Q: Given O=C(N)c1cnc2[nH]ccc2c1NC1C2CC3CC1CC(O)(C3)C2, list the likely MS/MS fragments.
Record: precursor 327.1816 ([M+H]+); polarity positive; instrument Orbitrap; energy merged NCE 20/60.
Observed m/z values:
67.054|2.3 = C5H7+,
79.054|5.0 = C6H7+,
81.070|3.9 = C6H9+,
91.054|10.9 = C7H7+,
93.070|6.3 = C7H9+,
95.049|3.7 = C6H7O+,
105.070|3.5 = C8H9+,
107.085|5.4 = C8H11+,
133.101|2.9 = C10H13+,
160.050|30.6 = C8H6N3O+,
177.077|19.8 = C8H9N4O+,
192.068|3.8,
310.155|9.2 = C18H20N3O2+,
327.181|100.0 = C18H23N4O2+
